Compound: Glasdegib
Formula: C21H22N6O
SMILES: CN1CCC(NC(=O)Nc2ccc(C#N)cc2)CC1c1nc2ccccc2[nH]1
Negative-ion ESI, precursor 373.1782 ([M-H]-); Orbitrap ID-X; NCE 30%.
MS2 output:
# mass I Ion
117.0450 12
229.1449 100 C13H17N4-
255.1249 5 C14H15N4O-
